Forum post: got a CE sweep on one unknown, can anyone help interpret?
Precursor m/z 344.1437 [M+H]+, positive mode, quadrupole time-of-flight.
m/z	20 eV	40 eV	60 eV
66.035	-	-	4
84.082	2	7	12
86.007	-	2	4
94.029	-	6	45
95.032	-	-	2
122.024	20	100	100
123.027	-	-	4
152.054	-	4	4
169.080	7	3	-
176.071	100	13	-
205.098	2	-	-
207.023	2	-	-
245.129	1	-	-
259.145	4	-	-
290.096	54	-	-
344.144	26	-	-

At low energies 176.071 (C10H10NO2+) dominates the spectrum; 122.024 (C6H4NO2+) does so at high energies.
1. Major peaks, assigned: 290.096 C14H16N3O2S+, 176.071 C10H10NO2+, 122.024 C6H4NO2+, 94.029 C5H4NO+, 84.082 C5H10N+
2. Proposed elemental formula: C18H21N3O2S
3. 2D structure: O=C(c1ccc(OCC2CC2)nc1)N1CCCCC1c1nccs1
